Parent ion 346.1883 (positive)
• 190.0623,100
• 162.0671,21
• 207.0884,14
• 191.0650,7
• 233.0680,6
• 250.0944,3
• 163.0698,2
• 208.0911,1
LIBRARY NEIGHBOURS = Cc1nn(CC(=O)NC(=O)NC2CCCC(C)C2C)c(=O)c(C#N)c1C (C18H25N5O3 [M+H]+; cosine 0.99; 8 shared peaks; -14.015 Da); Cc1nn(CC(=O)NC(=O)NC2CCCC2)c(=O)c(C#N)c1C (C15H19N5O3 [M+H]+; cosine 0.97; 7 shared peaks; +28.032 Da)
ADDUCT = [M+H]+
FORMULA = C17H23N5O3
PRECURSOR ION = C17H24N5O3+
FRAGMENTS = 207.0884 C9H11N4O2+; 190.0623 C9H8N3O2+; 162.0671 C8H8N3O+
SMILES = Cc1nn(CC(=O)NC(=O)NC2CCCCC2C)c(=O)c(C#N)c1C
NAME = 1-[2-(5-cyano-3,4-dimethyl-6-oxo-1,6-dihydropyridazin-1-yl)acetyl]-3-(2-methylcyclohexyl)urea
INSTRUMENT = Bruker timsTOF Pro 2
COLLISION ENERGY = 20 eV
CCS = 181.1
